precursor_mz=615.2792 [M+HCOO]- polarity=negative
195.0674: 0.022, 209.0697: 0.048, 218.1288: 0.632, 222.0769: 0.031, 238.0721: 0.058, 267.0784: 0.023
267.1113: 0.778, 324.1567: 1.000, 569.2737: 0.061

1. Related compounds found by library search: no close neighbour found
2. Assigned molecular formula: C29H34N10O3
3. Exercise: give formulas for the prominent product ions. 569.2737 C29H33N10O3-, 267.1113 C12H11N8-
4. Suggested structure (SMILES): N(C(=O)Nc1ccc(C(=O)N2CCN(C)CC2)cc1)c1ccc(-c2nc(N3CCOCC3)c3nnn(CC)c3n2)cc1
5. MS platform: Orbitrap ID-X
6. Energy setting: NCE 15/20/60 merged
